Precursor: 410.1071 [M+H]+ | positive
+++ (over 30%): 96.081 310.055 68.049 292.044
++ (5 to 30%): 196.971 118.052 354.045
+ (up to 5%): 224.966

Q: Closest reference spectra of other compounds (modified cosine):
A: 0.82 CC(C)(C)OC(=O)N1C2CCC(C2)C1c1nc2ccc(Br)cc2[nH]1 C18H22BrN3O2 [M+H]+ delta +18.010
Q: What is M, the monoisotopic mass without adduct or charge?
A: 409.1001
Q: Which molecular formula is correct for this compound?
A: C18H24BrN3O3
Q: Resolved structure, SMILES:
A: c1cc(NC(=O)C2C3CCC(C3)N2C(=O)OC(C)(C)C)c(N)cc1Br
Q: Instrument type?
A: Orbitrap ID-X, MSn scans merged into one pseudo-MS2
Q: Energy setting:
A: NCE 15/20/40/60 merged
